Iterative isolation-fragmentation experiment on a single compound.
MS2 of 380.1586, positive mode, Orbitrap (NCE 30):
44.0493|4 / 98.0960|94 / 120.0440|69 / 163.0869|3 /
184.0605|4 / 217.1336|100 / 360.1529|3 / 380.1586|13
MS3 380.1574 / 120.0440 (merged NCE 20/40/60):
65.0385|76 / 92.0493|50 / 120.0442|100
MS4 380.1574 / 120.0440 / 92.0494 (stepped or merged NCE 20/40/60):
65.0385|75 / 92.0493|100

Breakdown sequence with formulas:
C19H21F3N3O2+, minus C12H15F3N2O gives C7H6NO+, minus CO gives C6H6N+
Adduct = [M+H]+
Formula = C19H20F3N3O2
Smiles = O=C(Cc1cccnc1)N1CCCC(COc2ncccc2C(F)(F)F)C1
